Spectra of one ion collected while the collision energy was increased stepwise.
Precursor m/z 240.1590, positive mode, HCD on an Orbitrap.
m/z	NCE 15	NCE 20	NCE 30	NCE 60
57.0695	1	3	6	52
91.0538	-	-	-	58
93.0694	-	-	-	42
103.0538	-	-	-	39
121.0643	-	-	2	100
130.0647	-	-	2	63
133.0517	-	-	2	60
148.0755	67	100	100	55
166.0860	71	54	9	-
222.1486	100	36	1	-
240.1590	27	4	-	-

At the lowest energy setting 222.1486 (C13H20NO2+) is the base peak; at the highest, 121.0643 (C8H9O+) is.
1. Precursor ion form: [M+H]+
2. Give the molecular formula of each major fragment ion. 222.1486 C13H20NO2+; 166.0860 C9H12NO2+; 148.0755 C9H10NO+; 133.0517 C8H7NO+; 130.0647 C9H8N+; 121.0643 C8H9O+; 103.0538 C8H7+; 93.0694 C7H9+
3. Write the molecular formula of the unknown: C13H21NO3
4. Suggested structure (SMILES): CC(C)(C)NCC(O)c1ccc(O)c(CO)c1
5. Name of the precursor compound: Salbutamol
